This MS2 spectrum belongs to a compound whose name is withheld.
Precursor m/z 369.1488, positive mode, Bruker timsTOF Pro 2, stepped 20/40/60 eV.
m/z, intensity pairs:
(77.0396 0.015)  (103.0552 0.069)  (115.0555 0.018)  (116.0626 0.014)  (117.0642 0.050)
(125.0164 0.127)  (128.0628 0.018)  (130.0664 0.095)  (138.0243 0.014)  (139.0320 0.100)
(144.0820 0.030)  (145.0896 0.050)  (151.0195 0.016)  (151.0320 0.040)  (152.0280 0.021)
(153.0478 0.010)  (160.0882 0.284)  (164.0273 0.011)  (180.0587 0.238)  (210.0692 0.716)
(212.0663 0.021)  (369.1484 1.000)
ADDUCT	[M+H]+
NEUTRAL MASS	368.1404
PRECURSOR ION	C20H22ClN4O+
DIAGNOSTIC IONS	125.0164 = chlorobenzyl
FORMULA	C20H21ClN4O
RDBE	12
NAME	2-(4-chlorophenyl)-4-[(4-methyl-5-phenyl-4H-1,2,4-triazol-3-yl)methyl]morpholine
SMILES	Cn1c(CN2CCOC(c3ccc(Cl)cc3)C2)nnc1-c1ccccc1
